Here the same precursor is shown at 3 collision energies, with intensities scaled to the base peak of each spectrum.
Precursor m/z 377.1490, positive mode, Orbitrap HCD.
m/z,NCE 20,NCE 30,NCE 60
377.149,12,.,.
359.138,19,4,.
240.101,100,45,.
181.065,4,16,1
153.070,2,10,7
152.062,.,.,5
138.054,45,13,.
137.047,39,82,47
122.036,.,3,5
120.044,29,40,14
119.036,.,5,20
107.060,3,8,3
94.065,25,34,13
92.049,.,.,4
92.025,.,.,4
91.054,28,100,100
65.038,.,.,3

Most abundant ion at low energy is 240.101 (C15H14NO2+); at high energy it is 91.054 (C7H7+).
adduct: [M+H]+
formula: C22H20N2O4
smiles: OC(=O)c1ccccc1NN=Cc1ccc(OCc2ccccc2)c(OC)c1
